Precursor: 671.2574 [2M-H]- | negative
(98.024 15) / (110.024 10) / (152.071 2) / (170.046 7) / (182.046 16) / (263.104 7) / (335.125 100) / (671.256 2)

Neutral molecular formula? C16H20N2O6. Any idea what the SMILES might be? COc1cc(OC)cc(N2CC(C(=O)NCCC(=O)O)CC2=O)c1. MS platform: Bruker timsTOF Pro 2. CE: stepped 20/40/60 eV. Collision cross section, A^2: 241.8.
